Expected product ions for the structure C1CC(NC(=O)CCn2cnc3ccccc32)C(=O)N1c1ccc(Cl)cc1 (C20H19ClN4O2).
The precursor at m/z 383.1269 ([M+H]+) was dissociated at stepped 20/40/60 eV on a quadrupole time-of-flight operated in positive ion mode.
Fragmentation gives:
mz,intensity,formula
119.0614,11,
130.0658,4,C9H8N+
131.0660,8,
138.0114,8,C7H5ClN+
140.0271,9,C7H7ClN+
157.0772,3,
166.0428,5,C9H9ClN+
173.0729,4,
194.0377,31,C10H9ClNO+
216.1141,4,
265.0750,3,
365.1182,3,C20H18ClN4O+
383.1288,100,C20H20ClN4O2+
CCS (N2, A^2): 188.1
